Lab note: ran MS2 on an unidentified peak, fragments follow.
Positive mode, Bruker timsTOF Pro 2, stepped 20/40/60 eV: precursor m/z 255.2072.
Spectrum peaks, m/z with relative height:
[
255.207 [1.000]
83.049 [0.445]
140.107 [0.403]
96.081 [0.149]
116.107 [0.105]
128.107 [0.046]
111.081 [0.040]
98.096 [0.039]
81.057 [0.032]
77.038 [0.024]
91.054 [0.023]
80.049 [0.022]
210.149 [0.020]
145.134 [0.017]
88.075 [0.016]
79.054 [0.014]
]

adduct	[M+H]+
formula	C14H26N2O2
smiles	CCNC(=O)C(C)(C)CNC1CC2OCCCC12
